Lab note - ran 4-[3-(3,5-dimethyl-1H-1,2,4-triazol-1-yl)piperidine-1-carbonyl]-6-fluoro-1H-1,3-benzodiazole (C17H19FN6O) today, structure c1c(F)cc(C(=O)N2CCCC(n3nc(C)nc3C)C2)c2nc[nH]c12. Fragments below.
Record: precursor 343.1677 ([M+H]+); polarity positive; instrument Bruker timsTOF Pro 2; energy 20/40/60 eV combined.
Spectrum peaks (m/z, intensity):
+++ [> 30 %]: 163.0311, 246.1039. ++ [5–30 %]: 135.0356, 192.0569, 343.1680. + [≤ 5 %]: 108.0248.
Ion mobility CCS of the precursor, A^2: 176.5
